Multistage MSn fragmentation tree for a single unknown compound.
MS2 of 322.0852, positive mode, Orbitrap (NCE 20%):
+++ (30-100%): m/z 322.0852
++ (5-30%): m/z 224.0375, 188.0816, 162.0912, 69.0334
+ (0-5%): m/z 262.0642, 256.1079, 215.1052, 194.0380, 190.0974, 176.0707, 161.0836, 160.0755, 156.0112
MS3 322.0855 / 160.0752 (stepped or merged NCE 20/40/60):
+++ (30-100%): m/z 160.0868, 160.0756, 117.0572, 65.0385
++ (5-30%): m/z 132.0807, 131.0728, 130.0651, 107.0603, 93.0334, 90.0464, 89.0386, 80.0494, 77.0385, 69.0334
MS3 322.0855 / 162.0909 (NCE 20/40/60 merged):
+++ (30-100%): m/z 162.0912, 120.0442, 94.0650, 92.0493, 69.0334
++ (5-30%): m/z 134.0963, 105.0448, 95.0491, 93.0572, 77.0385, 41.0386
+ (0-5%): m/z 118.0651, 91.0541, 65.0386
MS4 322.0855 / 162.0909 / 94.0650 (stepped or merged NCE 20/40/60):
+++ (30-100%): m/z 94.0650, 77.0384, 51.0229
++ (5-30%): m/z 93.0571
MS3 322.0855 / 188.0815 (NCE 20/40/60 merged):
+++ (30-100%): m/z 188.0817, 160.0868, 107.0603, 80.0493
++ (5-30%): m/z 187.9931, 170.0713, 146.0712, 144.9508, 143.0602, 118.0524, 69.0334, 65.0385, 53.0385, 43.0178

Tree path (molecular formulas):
C14H16N3O4S+, minus C4H6N2O3S gives C10H10NO+
C14H16N3O4S+, minus C4H4N2O3S gives C10H12NO+, minus C4H4O gives C6H8N+
Adduct	[M+H]+
Formula	C14H15N3O4S
Smiles	Cc1cc(NS(=O)(=O)c2ccc(NC(=O)C3CC3)cc2)no1
Name	N-(4-{[(5-methyl-3-isoxazolyl)amino]sulfonyl}phenyl)cyclopropanecarboxamide
